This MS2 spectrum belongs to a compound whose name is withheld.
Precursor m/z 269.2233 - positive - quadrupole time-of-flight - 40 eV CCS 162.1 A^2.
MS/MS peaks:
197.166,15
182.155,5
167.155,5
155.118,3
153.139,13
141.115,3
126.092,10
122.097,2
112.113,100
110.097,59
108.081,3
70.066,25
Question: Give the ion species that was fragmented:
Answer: [M+H]+
Question: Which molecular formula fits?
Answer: C15H28N2O2
Question: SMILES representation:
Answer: O1CC(C)(C)N(C2CCCN(C(C)C)C2=O)CC1C
